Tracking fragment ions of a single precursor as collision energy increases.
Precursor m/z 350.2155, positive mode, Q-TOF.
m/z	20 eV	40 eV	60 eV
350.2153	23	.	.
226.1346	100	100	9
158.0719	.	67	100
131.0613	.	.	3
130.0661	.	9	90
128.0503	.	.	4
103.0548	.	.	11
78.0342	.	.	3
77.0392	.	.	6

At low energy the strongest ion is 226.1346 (C14H16N3+), but at high energy 158.0719 (C9H8N3+) outgrows it.
Which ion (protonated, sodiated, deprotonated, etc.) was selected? [M+H]+
Major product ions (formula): 226.1346 C14H16N3+; 158.0719 C9H8N3+; 130.0661 C9H8N+
Formula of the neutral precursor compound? C18H25F2N5
SMILES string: NCCC(NCc1cn(C2CCCC2)nc1-c1ccccn1)C(F)F
